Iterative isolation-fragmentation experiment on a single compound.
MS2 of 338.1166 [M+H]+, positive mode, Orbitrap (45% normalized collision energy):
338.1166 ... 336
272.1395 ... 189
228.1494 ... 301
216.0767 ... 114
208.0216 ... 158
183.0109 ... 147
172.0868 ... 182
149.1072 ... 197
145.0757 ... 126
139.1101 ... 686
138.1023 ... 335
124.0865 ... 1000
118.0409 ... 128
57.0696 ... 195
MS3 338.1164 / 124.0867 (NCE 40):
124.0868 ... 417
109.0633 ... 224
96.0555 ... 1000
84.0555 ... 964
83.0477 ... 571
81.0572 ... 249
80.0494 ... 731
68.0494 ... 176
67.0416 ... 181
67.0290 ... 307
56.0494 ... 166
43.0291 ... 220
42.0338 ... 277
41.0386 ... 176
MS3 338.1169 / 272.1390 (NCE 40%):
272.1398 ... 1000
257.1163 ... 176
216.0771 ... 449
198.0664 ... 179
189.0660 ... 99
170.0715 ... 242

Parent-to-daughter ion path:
C15H20N3O4S+, minus C9H10O4S gives C6H10N3+
1. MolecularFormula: C15H19N3O4S
2. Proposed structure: [nH]1nc(NS(=O)(=O)c2ccc(C)c(C(=O)O)c2)cc1C(C)(C)C
